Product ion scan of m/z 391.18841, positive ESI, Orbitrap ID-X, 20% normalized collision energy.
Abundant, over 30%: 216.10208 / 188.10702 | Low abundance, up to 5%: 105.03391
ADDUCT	[M+H]+
FORMULA	C21H22N6O2
SMILES	O=C(NCc1nnnn1-c1ccccc1)C1CCCCN1C(=O)c1ccccc1
